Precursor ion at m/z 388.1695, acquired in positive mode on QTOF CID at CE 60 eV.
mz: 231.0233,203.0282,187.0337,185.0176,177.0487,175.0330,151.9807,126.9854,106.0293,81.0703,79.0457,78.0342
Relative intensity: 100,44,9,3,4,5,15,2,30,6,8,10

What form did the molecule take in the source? [M+H]+
Which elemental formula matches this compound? C20H25N3O3S
Any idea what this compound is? N-(2-{[4-(propan-2-yloxy)cyclohexyl]carbamoyl}thiophen-3-yl)pyridine-4-carboxamide
Annotation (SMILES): CC(C)OC1CCC(NC(=O)c2sccc2NC(=O)c2ccncc2)CC1
